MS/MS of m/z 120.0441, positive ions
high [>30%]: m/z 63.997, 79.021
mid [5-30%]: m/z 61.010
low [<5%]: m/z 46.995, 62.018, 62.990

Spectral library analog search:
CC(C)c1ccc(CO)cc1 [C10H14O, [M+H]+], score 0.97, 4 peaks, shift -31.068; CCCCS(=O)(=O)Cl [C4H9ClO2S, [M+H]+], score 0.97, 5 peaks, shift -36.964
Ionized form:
[M+H-2H2O]+
Provide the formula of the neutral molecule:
C7H9NO3
Determine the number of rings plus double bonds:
4
MS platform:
Orbitrap ID-X
Energy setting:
NCE 30%
